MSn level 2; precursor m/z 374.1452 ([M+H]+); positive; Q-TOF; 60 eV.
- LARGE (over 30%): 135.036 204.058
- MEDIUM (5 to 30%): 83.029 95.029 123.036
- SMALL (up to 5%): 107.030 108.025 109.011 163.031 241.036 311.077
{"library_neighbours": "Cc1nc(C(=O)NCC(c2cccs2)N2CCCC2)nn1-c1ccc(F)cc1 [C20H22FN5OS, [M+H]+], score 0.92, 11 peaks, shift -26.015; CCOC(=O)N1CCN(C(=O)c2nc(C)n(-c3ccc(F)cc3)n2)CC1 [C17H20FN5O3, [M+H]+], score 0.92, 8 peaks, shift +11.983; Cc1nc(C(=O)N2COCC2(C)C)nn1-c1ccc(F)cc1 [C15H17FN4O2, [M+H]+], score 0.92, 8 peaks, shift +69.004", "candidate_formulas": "C18H20FN5OS (+1.8 ppm), C13H26F2N3O3PS (-5.7 ppm), C14H22F3NO7 (+8.3 ppm); 86 CHNOPSFCl formulas within 10 ppm", "formula": "C18H20FN5OS", "precursor_ion": "C18H21FN5OS+", "fragments": "204.058 C10H7FN3O+, 95.029 C6H4F+", "rdbe": "11", "groups": "amide, tertiary amine, benzene ring, thiophene, aryl fluoride", "smiles": "c1ccc(C(CNC(=O)c2nc(C)n(-c3ccc(F)cc3)n2)N(C)C)s1"}
